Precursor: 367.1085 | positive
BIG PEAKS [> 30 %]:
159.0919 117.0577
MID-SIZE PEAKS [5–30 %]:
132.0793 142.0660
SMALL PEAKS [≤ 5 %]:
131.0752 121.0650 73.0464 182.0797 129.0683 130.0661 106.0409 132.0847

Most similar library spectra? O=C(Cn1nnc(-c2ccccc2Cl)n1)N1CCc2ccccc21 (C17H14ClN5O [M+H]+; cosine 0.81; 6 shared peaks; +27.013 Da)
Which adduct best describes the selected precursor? [M+Na]+
What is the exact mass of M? 344.1195
Deduce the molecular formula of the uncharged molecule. C18H20N2O3S
Key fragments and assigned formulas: 159.0919 C10H11N2+; 121.0650 C8H9O+; 117.0577 C8H7N+
Index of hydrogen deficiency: 10
Translate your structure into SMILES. CCN(c1ccc2[nH]ccc2c1)S(=O)(=O)Cc1cccc(OC)c1
Instrument: Bruker timsTOF Pro 2
CE: 40 eV
CCS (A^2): 180.9
